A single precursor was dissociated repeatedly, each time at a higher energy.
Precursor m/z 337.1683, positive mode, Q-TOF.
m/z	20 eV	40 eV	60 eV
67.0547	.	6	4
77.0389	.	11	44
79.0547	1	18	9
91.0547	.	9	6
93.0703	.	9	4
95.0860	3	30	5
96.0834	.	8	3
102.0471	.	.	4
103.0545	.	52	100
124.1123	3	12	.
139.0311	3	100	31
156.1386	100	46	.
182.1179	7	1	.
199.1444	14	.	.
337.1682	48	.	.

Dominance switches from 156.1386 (C9H18NO+) to 103.0545 (C8H7+) across the collision energy range.
Which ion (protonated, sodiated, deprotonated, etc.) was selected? [M+H]+
For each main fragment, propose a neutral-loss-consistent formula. 199.1444 C10H19N2O2+; 156.1386 C9H18NO+; 139.0311 C8H8Cl+; 124.1123 C8H14N+; 103.0545 C8H7+; 95.0860 C7H11+; 79.0547 C6H7+; 77.0389 C6H5+
Which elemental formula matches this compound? C18H25ClN2O2
Deduced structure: COCC1(C2CCC2)CN(C(=O)NC(C)c2cccc(Cl)c2)C1
